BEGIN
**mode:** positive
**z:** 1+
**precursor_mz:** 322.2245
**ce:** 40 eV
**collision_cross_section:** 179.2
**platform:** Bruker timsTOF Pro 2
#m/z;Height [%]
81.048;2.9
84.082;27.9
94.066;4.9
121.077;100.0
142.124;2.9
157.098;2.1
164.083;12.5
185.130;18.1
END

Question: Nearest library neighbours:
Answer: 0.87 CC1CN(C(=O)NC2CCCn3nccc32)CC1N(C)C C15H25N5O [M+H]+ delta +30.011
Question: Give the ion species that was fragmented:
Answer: [M+H]+
Question: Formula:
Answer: C16H27N5O2
Question: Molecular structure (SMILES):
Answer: CC1C(N(C)CCO)CCN1C(=O)NC1CCCn2nccc21
